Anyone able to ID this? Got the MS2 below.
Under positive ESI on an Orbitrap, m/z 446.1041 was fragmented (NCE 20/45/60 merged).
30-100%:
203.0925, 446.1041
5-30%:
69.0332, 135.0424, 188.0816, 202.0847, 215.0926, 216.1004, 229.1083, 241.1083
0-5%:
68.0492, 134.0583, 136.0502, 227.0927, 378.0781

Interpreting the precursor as [M+H]+ gives M = 446.1041 - 1.0073, i.e. 445.0968 Da.
Accurate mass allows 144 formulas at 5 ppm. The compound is C20H20ClN5O3S (-1.6 ppm, 13 rings plus double bonds).
Main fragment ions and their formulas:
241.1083 C13H13N4O+, loss of C7H8ClNO2S
229.1083 C12H13N4O+, loss of C8H8ClNO2S
215.0926 C11H11N4O+, loss of C9H10ClNO2S
203.0925 C10H11N4O+, loss of C10H10ClNO2S
188.0816 C10H10N3O+, loss of C10H11ClN2O2S
Putative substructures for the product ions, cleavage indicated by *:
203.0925 *N(*)c1ccc(-c2noc(C3CC3)n2)cn1
188.0816 *c1ccc(-c2noc(C3CC3)n2)cn1
ID: O=S(=O)(c1cccc(Cl)c1)N1CCN(c2ccc(-c3noc(C4CC4)n3)cn2)CC1  FORMULA: C20H20ClN5O3S
